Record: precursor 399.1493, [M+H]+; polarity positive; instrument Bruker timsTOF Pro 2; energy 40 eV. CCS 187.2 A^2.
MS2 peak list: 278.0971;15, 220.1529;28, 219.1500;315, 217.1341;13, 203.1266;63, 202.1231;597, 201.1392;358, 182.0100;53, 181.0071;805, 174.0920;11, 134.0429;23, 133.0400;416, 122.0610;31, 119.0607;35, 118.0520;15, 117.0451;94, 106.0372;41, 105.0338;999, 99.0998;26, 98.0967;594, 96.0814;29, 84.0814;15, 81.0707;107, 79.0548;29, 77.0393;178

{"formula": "C20H22N4O3S", "smiles": "O=C(NCC1CCCCN1S(=O)(=O)c1c[nH]c2ncccc12)c1ccccc1"}
